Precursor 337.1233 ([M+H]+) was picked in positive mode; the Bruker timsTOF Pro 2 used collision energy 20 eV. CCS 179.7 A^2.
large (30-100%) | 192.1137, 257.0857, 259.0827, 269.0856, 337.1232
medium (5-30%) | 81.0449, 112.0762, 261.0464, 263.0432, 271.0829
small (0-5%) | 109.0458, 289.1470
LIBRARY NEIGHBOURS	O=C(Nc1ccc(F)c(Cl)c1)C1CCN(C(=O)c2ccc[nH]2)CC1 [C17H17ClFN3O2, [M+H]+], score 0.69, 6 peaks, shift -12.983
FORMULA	C16H18ClFN4O
SMILES	O=C(Nc1ccc(F)c(Cl)c1)C1CCN(Cc2ncc[nH]2)CC1
